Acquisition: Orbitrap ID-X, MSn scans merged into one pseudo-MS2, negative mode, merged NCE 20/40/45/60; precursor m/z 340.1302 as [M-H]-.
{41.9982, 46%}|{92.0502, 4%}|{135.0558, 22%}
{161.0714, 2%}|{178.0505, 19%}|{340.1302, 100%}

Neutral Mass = 341.1376
Formula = C18H19N3O4
Precursor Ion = C18H18N3O4-
Smiles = Cc1ccc(C(=O)NCCNC(=O)c2ccc3c(c2)OCCO3)cn1
Name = N-{2-[(2,3-dihydro-1,4-benzodioxin-6-ylcarbonyl)amino]ethyl}-6-methylpyridine-3-carboxamide
